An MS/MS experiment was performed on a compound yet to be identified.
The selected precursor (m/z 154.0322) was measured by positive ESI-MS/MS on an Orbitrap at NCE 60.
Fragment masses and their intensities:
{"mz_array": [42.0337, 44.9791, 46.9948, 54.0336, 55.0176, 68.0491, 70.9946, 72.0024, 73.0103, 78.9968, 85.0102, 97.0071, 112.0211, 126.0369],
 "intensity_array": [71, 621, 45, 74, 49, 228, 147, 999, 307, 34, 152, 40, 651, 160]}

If [M+H-H2O]+ is correct, the neutral compound is 154.0322 + 17.0033 = 171.0355 Da.
2 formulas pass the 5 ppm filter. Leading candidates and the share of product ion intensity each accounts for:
C7H9NO2S +0.5 ppm, 98%
C7H9NO2S was retained as the molecular formula: +0.5 ppm, RDBE 4, best fragment agreement.
Peak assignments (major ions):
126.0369 C6H8NS+, loss of carbon monoxide (CO)
112.0211 C5H6NS+, loss of C2H2O
55.0176 C3H3O+, loss of C4H5NS
Here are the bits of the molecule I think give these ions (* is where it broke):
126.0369 *CCc1nc(C)cs1
112.0211 *Cc1nc(C)cs1
55.0176 *CCC(*)=O
The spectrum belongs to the C7H9NO2S compound Cc1csc(CCC(=O)O)n1.
